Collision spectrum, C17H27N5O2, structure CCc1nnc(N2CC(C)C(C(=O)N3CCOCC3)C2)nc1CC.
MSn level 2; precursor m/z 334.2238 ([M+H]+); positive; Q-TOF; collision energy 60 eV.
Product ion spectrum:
92.0496   1.00 C6H6N+ / 109.0762   0.70 C6H9N2+ / 229.1450   0.64 C13H17N4+ / 165.1139   0.53 C8H13N4+ / 119.0604   0.35 C7H7N2+ / 219.1611   0.31 C12H19N4+ / 247.1553   0.30 C13H19N4O+ / 82.0654   0.29 C5H8N+
Ion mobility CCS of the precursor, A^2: 185.2
